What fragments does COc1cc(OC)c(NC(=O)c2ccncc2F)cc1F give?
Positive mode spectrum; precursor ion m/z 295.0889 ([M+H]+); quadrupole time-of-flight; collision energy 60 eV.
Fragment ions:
69.014 : 4
70.022 : 9
71.030 : 6
76.019 : 6
78.035 : 11
85.033 : 3
91.054 : 4 C7H7+
96.025 : 18 C5H3FN+
97.033 : 100 C5H4FN+
98.041 : 47 C5H5FN+
111.049 : 7
113.027 : 15
115.055 : 5
124.020 : 5 C6H3FNO+
128.051 : 20 C6H7FNO+
156.046 : 13
217.041 : 2
